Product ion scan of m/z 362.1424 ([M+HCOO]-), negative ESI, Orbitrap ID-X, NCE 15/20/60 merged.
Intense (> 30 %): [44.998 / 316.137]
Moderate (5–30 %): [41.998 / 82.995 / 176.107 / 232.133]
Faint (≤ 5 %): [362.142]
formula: C18H23NO2S
smiles: CC(C)(C)c1ccc(C(=O)NCCC(O)c2cccs2)cc1
